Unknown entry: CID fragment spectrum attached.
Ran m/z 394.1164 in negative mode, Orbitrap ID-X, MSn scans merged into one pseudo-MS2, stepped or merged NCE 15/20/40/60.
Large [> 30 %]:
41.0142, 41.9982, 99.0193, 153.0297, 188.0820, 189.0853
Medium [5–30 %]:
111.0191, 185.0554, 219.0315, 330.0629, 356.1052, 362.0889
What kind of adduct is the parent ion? [M-H]-
Top-ranked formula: C18H22ClN3O5
Structure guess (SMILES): COC(=O)CCC(NC(=O)NCCc1c[nH]c2ccc(Cl)cc12)C(=O)OC
